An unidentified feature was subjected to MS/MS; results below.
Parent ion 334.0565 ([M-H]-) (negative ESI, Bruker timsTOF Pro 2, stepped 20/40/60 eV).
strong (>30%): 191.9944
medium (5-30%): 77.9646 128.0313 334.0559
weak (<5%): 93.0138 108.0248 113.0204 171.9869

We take [M-H]-, so the intact neutral weighs 334.0565 + 1.0073 = 335.0638 Da.
Even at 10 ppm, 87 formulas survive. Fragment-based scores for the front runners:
C13H15F2NO5S -0.4 ppm, 100%
C9H14FN7O2S2 +1.0 ppm, 100%
C16H14FNO4S +3.0 ppm, 98%
C12H19ClN3O2PS +4.1 ppm, 100%
Product-ion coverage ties C13H15F2NO5S with C9H14FN7O2S2; formula assigned as C13H15F2NO5S (-0.4 ppm, RDBE 6).
Here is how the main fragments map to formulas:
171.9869 C6H3FNO2S-, loss of C7H11FO3
77.9646 NO2S-, loss of C13H14F2O3
Top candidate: 2-[4-(2,5-difluorobenzenesulfonamido)oxan-4-yl]acetic acid, C13H15F2NO5S, SMILES O=C(O)CC1(NS(=O)(=O)c2cc(F)ccc2F)CCOCC1
